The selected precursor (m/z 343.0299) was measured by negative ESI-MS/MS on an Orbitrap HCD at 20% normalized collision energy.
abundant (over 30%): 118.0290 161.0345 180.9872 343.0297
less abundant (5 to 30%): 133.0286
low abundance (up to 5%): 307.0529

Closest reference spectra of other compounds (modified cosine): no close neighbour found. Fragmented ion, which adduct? [M-H]-. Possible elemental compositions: C14H11ClF2N2O4 (-1.1 ppm), C11H18Cl2N2O4S (+2.2 ppm), C17H13ClN2O2S (-4.2 ppm), C15H6F2N4O4 (+4.3 ppm), C12H11Cl2FN6O (+4.7 ppm); 62 CHNOPSFCl formulas within 5 ppm. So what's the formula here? C17H13ClN2O2S. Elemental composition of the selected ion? C17H12ClN2O2S-. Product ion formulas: 307.0529 C17H11N2O2S-, 161.0345 C8H5N2O2-, 118.0290 C7H4NO-. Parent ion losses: ClH (hydrogen chloride) to 307.0529. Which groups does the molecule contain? amide; phenol; benzene ring; thiophene; aryl chloride. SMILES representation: Cc1ccc2c(Cl)c(C(=O)NN=Cc3cccc(O)c3)sc2c1.
